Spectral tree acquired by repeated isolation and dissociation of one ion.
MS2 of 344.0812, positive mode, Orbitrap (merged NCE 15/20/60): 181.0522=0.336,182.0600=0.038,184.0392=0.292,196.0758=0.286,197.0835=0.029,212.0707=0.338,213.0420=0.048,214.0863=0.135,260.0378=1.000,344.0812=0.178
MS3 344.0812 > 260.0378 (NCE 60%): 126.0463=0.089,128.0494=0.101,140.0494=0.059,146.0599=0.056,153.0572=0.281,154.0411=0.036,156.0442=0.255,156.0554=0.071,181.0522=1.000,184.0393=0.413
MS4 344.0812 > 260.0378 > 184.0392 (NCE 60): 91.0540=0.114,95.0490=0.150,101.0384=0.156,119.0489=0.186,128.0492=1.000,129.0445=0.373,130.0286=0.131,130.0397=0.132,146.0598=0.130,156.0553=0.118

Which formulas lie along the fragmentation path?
C15H14N5O3S+ -(C2H4N4)-> C13H10NO3S+
{"adduct": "[M+H]+", "formula": "C15H13N5O3S", "smiles": "CCN1C(=O)c2cccc3c(S(=O)(=O)Nc4ncn[nH]4)ccc1c23"}
